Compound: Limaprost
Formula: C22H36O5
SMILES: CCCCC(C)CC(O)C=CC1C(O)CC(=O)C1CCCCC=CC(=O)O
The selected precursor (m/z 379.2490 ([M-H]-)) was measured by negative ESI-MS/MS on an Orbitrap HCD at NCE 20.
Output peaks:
189.1278 32 C13H17O-
233.1174 26 C14H17O3-
299.2369 100 C21H31O-
317.2473 5 C21H33O2-
343.2263 50 C22H31O3-
361.2371 3 C22H33O4-
